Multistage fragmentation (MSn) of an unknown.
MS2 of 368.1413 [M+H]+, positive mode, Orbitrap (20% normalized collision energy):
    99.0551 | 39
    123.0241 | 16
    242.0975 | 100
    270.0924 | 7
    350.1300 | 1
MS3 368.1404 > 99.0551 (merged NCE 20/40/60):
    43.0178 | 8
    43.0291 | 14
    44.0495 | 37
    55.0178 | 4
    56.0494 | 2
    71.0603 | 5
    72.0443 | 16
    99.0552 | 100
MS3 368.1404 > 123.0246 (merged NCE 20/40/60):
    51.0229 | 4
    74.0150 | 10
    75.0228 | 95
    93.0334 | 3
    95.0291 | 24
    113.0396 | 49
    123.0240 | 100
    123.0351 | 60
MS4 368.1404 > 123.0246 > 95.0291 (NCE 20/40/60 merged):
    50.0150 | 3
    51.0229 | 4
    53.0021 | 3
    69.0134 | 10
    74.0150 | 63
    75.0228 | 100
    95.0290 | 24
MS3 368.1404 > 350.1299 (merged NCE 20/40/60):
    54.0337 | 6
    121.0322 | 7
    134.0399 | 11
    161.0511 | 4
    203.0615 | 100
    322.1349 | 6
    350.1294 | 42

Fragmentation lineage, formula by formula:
C20H19FN3O3+ -(C16H12FNO2)-> C4H7N2O+
C20H19FN3O3+ -(C13H15N3O2)-> C7H4FO+ -(CO)-> C6H4F+
C20H19FN3O3+ -(H2O)-> C20H17FN3O2+
Give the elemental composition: C20H18FN3O3. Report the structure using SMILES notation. Fc1cccc(C(=O)NC(Cc2ccccc2)C(=O)Nc2cc(C)on2)c1.
